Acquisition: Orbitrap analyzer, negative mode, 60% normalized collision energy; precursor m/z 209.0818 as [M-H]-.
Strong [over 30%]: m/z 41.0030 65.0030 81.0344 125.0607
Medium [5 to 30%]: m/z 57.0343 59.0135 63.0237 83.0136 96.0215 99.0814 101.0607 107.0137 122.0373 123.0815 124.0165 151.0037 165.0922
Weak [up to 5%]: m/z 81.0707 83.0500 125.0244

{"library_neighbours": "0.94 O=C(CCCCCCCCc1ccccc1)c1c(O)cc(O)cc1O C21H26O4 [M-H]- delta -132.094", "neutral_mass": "210.0892", "formula": "C11H14O4", "fragments": "165.0922 C10H13O2-; 125.0607 C7H9O2-; 107.0137 C6H3O2-; 81.0344 C5H5O-; 41.0030 C2HO-", "rdbe": "5", "class": "Carbonyl compounds", "groups": "ketone; phenol; benzene ring", "smiles": "CC(C)CC(=O)c1c(O)cc(O)cc1O", "name": "phlorisovalerophenone"}
